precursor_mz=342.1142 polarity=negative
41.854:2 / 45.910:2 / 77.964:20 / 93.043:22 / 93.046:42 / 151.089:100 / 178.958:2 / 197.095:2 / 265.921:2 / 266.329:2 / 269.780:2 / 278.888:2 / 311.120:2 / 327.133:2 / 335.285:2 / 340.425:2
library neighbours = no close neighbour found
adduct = [M-H]-
neutral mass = 343.1202
formula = C14H21N3O5S
fragments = 151.089 C8H11N2O-; 93.046 C5H5N2-; 77.964 NO2S-
groups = carboxylic acid; sulfonamide; piperidine; pyrazole
smiles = O=C(O)C1CCCN(S(=O)(=O)c2cnn(C3CCOCC3)c2)C1
instrument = Bruker timsTOF Pro 2
collision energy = 60 eV
ccs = 182.5
